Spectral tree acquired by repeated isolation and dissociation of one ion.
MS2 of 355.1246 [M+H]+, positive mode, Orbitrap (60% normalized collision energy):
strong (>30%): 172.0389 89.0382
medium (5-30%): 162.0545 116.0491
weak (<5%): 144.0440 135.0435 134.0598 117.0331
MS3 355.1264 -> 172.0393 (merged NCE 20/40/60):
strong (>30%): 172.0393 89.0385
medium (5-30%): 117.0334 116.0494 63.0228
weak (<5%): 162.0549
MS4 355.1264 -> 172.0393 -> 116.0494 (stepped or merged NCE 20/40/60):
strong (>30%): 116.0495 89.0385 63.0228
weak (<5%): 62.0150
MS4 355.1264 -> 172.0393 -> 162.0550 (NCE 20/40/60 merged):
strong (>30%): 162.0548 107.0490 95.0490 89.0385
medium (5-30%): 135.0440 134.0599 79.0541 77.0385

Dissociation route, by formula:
C17H18F3N2O3+ -(C7H12F3NO)-> C10H6NO2+ -(C2O2)-> C8H6N+
formula: C17H17F3N2O3
smiles: c1(C(=O)N2CCCC(O)(C(F)(F)F)CC2)ccc(-c2cnco2)cc1
